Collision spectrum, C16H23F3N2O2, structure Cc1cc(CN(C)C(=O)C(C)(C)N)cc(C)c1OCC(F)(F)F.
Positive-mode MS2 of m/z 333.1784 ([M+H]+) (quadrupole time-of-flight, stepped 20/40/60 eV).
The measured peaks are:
91.055 10 C7H7+
105.070 2 C8H9+
106.078 7 C8H10+
134.073 11 C9H10O+
217.084 100 C11H12F3O+
